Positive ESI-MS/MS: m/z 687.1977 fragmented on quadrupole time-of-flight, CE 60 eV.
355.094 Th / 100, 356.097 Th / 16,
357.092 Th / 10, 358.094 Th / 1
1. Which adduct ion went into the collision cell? [2M+Na]+
2. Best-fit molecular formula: C16H17ClN4O2
